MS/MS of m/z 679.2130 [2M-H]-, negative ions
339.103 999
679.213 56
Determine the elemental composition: C15H20N2O5S
Which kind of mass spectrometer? Bruker timsTOF Pro 2
Collision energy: 20 eV
CCS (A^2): 249.6
